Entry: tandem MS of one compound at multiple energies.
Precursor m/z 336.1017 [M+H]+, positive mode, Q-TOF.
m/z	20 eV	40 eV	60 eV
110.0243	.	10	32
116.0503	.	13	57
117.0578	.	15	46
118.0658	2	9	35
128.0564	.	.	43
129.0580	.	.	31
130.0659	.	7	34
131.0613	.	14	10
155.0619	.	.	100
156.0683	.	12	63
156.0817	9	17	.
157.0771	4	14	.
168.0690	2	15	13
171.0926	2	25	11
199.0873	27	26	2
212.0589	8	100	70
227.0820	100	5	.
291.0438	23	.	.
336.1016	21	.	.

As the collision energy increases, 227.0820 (C13H11N2O2+) gives way to 155.0619 (C10H7N2+) as the dominant ion.
Fragments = 291.0438 C13H11N2O4S+; 227.0820 C13H11N2O2+; 212.0589 C12H8N2O2+; 199.0873 C12H11N2O+; 171.0926 C11H11N2+; 157.0771 C10H9N2+; 155.0619 C10H7N2+; 130.0659 C9H8N+
Formula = C15H17N3O4S
Smiles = CCNS(=O)(=O)c1ccc2c(c1)N(C(=O)c1cc(C)on1)CC2
